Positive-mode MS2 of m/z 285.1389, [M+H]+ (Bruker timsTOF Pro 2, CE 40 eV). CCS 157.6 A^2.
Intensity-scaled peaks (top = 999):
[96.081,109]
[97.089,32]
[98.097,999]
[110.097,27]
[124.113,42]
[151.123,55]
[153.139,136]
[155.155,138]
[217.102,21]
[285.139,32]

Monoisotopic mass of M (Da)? 284.1307
What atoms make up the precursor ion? C12H21N4O2S+
Major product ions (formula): 155.155 C9H19N2+; 153.139 C9H17N2+; 98.097 C6H12N+
Formula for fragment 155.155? C9H19N2+
m/z 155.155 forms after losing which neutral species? C3H2N2O2S
Best-fit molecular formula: C12H20N4O2S
Total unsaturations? 5
Which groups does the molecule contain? tertiary amine; sulfonamide; piperidine; piperazine; imidazole
Predicted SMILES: CC1CN2CCCCC2CN1S(=O)(=O)c1ncc[nH]1
